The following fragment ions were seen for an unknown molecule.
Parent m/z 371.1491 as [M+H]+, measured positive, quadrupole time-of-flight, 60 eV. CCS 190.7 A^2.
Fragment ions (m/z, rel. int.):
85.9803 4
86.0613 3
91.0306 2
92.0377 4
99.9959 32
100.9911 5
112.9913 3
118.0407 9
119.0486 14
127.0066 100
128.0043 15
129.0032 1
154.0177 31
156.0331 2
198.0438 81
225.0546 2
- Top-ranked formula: C16H23ClN4O4
- Which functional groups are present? ester; amide; methoxy; morpholine; pyrimidine; aryl chloride
- SMILES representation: CC(C)CC(NC(=O)c1nc(N2CCOCC2)ncc1Cl)C(=O)OC
